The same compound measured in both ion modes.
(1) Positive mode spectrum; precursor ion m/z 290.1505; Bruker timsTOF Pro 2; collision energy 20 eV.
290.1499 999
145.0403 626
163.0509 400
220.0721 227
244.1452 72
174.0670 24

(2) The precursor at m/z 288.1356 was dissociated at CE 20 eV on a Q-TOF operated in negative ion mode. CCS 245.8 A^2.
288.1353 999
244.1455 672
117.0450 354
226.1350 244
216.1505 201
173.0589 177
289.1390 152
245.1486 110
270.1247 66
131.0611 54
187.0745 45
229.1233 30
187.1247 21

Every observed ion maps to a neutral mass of 289.1432 from 290.1505 as [M+H]+; 289.1429 from 288.1356 as [M-H]-.
Formula: C15H19N3O3
Fragments: from the [M+H]+ precursor, 244.1452 C14H18N3O+, 220.0721 C10H10N3O3+, 145.0403 C8H5N2O+
Smiles: CC(C)(C)CN(CC(=O)O)C(=O)c1cn2ccccc2n1
Name: 2-[N-(2,2-dimethylpropyl)-1-{imidazo[1,2-a]pyridin-2-yl}formamido]acetic acid
